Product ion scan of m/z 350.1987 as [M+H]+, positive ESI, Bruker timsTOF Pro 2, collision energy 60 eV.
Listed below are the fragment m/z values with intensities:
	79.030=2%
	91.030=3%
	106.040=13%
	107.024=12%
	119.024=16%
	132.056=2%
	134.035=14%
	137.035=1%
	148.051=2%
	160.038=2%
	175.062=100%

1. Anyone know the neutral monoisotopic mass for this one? 349.1903
2. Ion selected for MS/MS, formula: C20H24N5O+
3. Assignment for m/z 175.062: C8H7N4O+
4. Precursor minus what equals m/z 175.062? C12H17N
5. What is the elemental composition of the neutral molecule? C20H23N5O
6. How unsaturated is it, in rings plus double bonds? 12
7. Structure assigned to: 2,5-dimethyl-N-{2-methyl-[1,2,4]triazolo[1,5-a]pyridin-6-yl}-3-phenylpyrrolidine-1-carboxamide
8. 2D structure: Cc1nc2ccc(NC(=O)N3C(C)CC(c4ccccc4)C3C)cn2n1
